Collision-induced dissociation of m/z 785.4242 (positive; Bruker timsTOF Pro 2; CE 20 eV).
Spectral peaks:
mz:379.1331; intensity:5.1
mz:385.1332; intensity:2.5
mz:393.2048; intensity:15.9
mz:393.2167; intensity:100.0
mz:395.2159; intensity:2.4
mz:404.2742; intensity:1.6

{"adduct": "[2M+H]+", "formula": "C20H24N8O", "precursor_ion": "C40H49N16O2+", "fragments": "393.2167 C20H25N8O+", "rdbe": "13"}
